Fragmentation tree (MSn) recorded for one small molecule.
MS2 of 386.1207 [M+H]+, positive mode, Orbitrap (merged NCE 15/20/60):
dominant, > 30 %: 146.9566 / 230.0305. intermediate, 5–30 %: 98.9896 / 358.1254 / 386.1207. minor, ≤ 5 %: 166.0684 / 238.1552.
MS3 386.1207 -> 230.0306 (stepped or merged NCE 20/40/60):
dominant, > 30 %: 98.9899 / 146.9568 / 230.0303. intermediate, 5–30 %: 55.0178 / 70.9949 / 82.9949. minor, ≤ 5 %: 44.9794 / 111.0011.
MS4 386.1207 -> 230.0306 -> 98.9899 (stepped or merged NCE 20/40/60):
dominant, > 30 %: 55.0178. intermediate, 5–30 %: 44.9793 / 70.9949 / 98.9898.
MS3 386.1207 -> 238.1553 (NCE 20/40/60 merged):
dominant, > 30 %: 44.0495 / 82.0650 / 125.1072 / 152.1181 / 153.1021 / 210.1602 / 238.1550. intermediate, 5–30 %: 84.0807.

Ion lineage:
C16H24N3O4S2+ -(C7H12N2O2)-> C9H12NO2S2+
C16H24N3O4S2+ -(C4H4O2S2)-> C12H20N3O2+
formula	C16H23N3O4S2
smiles	CC1(C)C(=O)NCCN1C(=O)C1CCCCN1S(=O)(=O)c1cccs1
